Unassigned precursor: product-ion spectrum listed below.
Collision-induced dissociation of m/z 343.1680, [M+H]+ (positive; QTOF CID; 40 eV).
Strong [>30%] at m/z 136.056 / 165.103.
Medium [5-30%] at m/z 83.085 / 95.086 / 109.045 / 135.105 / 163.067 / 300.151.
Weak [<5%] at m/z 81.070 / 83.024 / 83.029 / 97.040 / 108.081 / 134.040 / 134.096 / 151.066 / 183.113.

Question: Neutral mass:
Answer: 342.1604
Question: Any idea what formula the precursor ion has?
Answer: C17H20FN6O+
Question: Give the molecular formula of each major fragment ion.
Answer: 165.103 C9H13N2O+; 109.045 C7H6F+; 83.085 C6H11+; 81.070 C6H9+
Question: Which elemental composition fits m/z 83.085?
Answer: C6H11+
Question: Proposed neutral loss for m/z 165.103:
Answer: C8H7FN4
Question: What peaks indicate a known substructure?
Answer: 109.045 = fluorobenzyl
Question: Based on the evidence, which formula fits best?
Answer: C17H19FN6O
Question: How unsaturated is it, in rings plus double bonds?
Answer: 11
Question: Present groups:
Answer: benzene ring, aryl fluoride
Question: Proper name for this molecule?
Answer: 2-[(5-cyclohexyl-1,2,4-oxadiazol-3-yl)methyl]-5-(4-fluoro-3-methylphenyl)-2H-1,2,3,4-tetrazole
Question: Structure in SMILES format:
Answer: Cc1cc(-c2nnn(Cc3noc(C4CCCCC4)n3)n2)ccc1F
